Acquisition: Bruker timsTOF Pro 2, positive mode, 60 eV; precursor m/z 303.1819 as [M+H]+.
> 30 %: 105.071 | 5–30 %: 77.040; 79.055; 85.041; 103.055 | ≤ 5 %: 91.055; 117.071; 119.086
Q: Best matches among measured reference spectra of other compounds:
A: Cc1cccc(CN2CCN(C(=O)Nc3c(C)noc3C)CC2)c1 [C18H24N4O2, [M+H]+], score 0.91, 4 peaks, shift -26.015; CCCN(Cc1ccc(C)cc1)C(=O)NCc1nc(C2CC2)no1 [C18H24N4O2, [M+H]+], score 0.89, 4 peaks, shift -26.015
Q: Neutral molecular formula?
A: C16H22N4O2
Q: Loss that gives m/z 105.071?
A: C8H14N4O2
Q: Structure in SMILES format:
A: Cc1noc(CNC(=O)NCc2ccccc2CC(C)C)n1
